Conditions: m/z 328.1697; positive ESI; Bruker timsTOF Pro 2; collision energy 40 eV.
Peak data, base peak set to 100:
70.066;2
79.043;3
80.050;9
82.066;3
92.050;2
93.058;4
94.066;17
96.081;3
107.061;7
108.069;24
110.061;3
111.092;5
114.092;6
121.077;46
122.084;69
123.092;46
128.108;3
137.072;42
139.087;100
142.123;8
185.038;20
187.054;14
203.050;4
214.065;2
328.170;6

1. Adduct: [M+H]+
2. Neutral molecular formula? C15H25N3O3S
3. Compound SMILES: CC(C)C1CN(S(=O)(=O)c2ccc(N(C)C)nc2)CCCO1
